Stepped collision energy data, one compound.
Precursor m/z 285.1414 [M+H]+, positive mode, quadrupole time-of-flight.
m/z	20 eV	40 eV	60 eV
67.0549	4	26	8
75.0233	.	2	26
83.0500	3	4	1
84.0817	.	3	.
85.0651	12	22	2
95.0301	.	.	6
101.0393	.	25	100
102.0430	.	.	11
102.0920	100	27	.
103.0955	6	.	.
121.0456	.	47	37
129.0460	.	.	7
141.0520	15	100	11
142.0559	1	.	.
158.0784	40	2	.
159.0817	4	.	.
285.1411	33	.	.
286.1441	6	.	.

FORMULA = C14H18F2N2O2
SMILES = O=C(NCCc1cc(F)ccc1F)NCC1CCOC1
